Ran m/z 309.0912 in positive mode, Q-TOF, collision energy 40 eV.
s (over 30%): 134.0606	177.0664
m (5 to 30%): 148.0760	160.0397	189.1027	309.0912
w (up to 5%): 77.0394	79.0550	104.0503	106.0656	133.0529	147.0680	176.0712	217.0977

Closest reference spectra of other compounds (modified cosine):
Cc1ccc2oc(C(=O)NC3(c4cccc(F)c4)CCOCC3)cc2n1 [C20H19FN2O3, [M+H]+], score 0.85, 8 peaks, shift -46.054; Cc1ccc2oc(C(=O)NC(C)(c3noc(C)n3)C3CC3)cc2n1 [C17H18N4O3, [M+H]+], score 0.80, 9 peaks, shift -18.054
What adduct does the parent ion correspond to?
[M+H]+
Which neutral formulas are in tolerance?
C14H16N2O4S (+2.7 ppm), C8H18F2N2O6S (-4.7 ppm), C11H14F2N2O6 (+6.3 ppm), C11H12N6O5 (-9.7 ppm); 66 CHNOPSFCl formulas within 10 ppm
Q: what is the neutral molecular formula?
C14H16N2O4S
Best-matching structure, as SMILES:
Cc1ccc2oc(C(=O)NC3(C)CCS(=O)(=O)C3)cc2n1
